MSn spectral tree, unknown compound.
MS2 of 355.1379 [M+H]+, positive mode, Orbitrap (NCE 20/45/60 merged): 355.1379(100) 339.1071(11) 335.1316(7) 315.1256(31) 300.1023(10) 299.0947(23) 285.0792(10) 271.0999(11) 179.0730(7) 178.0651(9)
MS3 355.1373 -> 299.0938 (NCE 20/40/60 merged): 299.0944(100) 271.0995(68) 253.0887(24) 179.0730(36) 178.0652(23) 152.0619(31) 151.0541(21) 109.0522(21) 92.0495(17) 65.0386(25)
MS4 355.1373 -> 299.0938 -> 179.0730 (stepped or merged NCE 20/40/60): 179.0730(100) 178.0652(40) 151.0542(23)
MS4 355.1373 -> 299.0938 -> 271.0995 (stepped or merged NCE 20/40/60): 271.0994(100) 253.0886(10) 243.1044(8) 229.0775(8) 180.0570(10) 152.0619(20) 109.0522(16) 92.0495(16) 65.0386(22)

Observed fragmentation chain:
C16H18F3N4O2+ -(CH6F2)-> C15H12FN4O2+ -(C7H4O2)-> C8H8FN4+
C16H18F3N4O2+ -(CH6F2)-> C15H12FN4O2+ -(CO)-> C14H12FN4O+
1. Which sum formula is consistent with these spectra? C16H17F3N4O2
2. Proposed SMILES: c1cc(Nc2ncc(C(F)(F)F)c(NC3CC3)n2)cc(OC)c1OC
